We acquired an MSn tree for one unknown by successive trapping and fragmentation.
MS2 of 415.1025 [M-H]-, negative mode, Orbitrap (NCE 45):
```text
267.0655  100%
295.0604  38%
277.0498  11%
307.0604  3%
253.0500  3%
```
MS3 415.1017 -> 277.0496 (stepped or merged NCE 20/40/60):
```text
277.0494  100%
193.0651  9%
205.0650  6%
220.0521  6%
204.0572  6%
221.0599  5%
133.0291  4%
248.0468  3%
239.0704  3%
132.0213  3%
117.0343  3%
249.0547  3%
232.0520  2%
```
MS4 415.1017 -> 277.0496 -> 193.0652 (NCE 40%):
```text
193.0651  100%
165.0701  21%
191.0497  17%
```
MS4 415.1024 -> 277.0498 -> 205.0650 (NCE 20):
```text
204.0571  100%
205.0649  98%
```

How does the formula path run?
C21H19O9- -(C4H10O5)-> C17H9O4- -(C3O3)-> C14H9O-
C21H19O9- -(C4H10O5)-> C17H9O4- -(C2O3)-> C15H9O-
{"formula": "C21H20O9", "class": "Isoflavonoids / Isoflavonoid C-glycosides", "np_class": "Shikimates and Phenylpropanoids > Isoflavonoids > Isoflavones", "smiles": "O=c1c(-c2ccc(O)cc2)coc2c(C3OC(CO)C(O)C(O)C3O)c(O)ccc12", "name": "Puerarin", "main_genus": "Pueraria"}
